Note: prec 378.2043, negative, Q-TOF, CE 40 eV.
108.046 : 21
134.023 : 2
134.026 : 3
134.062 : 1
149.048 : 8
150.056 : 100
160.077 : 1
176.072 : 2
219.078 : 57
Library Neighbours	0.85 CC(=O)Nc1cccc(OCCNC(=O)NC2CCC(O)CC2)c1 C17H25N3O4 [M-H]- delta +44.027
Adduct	[M+HCOO]-
Formula	C18H27N3O3
Fragments	219.078 C11H11N2O3-; 150.056 C8H8NO2-; 149.048 C8H7NO2-; 108.046 C6H6NO-
Smiles	c1(OCCNC(=O)N(C)C2CCCCC2)cccc(NC(C)=O)c1
